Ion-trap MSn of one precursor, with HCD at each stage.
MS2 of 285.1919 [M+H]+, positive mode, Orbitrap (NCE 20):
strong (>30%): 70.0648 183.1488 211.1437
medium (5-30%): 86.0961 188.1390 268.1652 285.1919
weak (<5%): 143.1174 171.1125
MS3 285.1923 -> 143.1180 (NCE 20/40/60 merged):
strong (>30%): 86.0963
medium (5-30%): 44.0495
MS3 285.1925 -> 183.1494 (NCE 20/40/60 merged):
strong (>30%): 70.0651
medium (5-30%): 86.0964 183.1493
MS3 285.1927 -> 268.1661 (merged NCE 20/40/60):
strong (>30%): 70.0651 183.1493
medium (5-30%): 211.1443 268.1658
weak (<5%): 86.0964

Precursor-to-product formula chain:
C13H25N4O3+ -(C6H10N2O2)-> C7H15N2O+
C13H25N4O3+ -(C3H6N2O2)-> C10H19N2O+
C13H25N4O3+ -(H3N)-> C13H22N3O3+
Give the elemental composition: C13H24N4O3
Give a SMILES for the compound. CC(C)CC(NC(=O)C1CCCN1)C(=O)NCC(N)=O
Assigned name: Melanostatin
